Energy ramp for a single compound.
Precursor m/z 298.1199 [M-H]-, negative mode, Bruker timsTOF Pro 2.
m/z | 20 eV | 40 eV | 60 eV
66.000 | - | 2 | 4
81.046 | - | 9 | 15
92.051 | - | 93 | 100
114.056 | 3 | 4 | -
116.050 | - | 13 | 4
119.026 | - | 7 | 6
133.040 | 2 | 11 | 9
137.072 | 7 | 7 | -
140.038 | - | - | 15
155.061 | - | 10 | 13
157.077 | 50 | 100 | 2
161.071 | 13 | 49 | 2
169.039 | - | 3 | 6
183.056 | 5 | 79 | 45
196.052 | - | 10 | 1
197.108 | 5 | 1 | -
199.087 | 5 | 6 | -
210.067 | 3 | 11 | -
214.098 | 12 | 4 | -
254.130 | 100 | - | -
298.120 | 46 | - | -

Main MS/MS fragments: 254.130 C15H16N3O-; 214.098 C12H12N3O-; 210.067 C12H8N3O-; 196.052 C11H6N3O-; 183.056 C11H7N2O-; 161.071 C9H9N2O-; 157.077 C10H9N2-; 155.061 C10H7N2-. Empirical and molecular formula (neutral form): C16H17N3O3. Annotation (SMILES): Cc1c(C(=O)N(CC(=O)O)C2CC2)cnn1-c1ccccc1.
